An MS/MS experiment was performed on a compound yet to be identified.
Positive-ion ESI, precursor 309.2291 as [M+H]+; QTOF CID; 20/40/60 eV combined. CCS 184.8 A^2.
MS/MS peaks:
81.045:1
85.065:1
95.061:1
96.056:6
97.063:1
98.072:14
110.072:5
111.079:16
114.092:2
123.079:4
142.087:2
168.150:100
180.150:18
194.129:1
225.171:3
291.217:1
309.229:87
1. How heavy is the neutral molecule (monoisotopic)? 308.2212
2. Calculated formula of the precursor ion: C16H29N4O2+
3. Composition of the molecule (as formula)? C16H28N4O2
4. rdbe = 5
5. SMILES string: Cn1nc(CC(C)(C)C)cc1NC(=O)CNC(=O)C(C)(C)C
